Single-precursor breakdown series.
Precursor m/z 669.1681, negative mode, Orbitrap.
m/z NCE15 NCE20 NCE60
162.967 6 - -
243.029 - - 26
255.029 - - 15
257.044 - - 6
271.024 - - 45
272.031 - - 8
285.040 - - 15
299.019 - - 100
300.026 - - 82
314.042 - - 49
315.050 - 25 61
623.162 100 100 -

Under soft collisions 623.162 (C28H31O16-) leads; under hard collisions 299.019 (C15H7O7-) leads.
- Note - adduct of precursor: [M+HCOO]-
- Peak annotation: 623.162 C28H31O16-, 315.050 C16H11O7-, 314.042 C16H10O7-, 300.026 C15H8O7-, 299.019 C15H7O7-, 285.040 C15H9O6-, 271.024 C14H7O6-, 255.029 C14H7O5-
- Top-ranked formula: C28H32O16
- Structure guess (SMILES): c1cc(O)c(OC)cc1-c1oc2cc(O)cc(O)c2c(=O)c1OC1OC(COC2OC(C)C(O)C(O)C2O)C(O)C(O)C1O
